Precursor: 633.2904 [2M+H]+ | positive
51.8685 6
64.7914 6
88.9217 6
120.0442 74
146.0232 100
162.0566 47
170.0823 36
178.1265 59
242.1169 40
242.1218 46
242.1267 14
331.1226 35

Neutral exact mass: 316.1423. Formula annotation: C17H20N2O4. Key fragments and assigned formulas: 242.1169 C15H16NO2+, 162.0566 C9H8NO2+, 146.0232 C8H4NO2+, 120.0442 C7H6NO+. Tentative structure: O=C(O)CNC(=O)c1ccc(NC(=O)CC2=CCCCC2)cc1. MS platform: Bruker timsTOF Pro 2. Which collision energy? 60 eV. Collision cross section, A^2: 248.9.
